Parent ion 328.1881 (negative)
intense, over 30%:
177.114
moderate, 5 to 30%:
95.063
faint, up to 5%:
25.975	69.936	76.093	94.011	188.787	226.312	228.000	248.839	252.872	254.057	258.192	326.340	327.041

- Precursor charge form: [M-H]-
- Formula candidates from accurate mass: C16H23N7O (-3.1 ppm), C15H30ClF2NO2 (+6.3 ppm), C19H27N3S (+8.5 ppm); 23 CHNOPSFCl formulas within 10 ppm
- What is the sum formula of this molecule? C16H23N7O
- Write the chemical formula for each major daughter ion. 177.114 C9H13N4-, 95.063 C5H7N2-
- Can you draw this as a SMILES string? CCCn1cc(NC(=O)N2CCN(c3ccnc(C)n3)CC2)cn1
- Which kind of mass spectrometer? Bruker timsTOF Pro 2
- Collision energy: 20/40/60 eV combined
- Collision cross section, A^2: 213.9
